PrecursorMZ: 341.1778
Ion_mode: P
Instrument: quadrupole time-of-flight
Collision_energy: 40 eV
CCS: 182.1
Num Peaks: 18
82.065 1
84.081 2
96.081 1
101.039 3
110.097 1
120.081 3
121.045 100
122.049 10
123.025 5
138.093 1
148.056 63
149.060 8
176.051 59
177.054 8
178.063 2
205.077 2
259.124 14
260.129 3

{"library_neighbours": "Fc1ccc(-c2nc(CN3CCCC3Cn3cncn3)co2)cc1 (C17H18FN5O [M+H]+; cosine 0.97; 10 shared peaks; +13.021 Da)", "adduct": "[M+H]+", "neutral_mass": "340.1699", "candidate_formulas": "C19H21FN4O (+1.7 ppm), C11H22F6N4O (+2.2 ppm), C11H25FN6O3S (+3.6 ppm), C14H21F5N4 (+5.5 ppm); 43 CHNOPSFCl formulas within 10 ppm", "formula": "C19H21FN4O", "fragments": "259.124 C15H16FN2O+; 176.051 C10H7FNO+; 148.056 C9H7FN+", "smiles": "Fc1cccc(-c2nc(CN3CCCC3Cn3cc(C)cn3)co2)c1"}
